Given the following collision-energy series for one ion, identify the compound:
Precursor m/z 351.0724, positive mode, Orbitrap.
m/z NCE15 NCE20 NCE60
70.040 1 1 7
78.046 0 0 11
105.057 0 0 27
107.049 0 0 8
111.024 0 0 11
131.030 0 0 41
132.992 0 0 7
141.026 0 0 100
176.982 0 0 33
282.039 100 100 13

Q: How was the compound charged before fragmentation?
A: [M+H]+
Q: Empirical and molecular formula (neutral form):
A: C15H12F2N4O2S
Q: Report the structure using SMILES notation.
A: O=S(=O)(Nc1ccc(Cn2cncn2)cc1)c1cc(F)cc(F)c1
Q: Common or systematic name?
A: 3,5-DIFLUORO-N-{4-[(1H-1,2,4-TRIAZOL-1-YL)METHYL]PHENYL}BENZENE-1-SULFONAMIDE
